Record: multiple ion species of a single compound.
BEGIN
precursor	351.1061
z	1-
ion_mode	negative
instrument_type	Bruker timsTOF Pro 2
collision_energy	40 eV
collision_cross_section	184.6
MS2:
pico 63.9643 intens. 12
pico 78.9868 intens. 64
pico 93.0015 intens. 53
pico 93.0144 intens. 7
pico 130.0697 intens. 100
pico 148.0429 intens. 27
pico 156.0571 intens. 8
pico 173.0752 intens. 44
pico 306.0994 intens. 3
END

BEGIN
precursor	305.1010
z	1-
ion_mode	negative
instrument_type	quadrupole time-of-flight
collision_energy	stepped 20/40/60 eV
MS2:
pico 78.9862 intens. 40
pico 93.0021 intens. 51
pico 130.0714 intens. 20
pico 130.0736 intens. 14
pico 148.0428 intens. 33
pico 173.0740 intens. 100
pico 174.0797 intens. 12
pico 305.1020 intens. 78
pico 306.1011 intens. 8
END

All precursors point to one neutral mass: 306.1079 from 351.1061 as [M+HCOO]-; 306.1083 from 305.1010 as [M-H]-.
Molecular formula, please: C12H22N2O3S2. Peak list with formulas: from the [M-H]- precursor, 148.0428 C5H10NO2S-; 130.0714 C6H12NS-; 93.0021 C2H5O2S-; 78.9862 CH3O2S-. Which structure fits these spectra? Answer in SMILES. O=S1(=O)CCCC(NC(=O)NCC2(C)CCCS2)C1.
